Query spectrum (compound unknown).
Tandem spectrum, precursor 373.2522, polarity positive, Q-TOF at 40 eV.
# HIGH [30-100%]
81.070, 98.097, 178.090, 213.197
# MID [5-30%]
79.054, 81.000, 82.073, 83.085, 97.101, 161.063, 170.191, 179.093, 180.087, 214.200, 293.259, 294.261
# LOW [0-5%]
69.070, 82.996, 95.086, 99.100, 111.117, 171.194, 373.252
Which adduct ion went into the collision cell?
[M+H]+
From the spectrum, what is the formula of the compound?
C19H36N2O3S
Substructures:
urea
State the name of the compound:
1-(3-methanesulfonylcyclohexyl)-3-[2-(3,3,5-trimethylcyclohexyl)ethyl]urea
Assigned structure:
CC1CC(CCNC(=O)NC2CCCC(S(C)(=O)=O)C2)CC(C)(C)C1
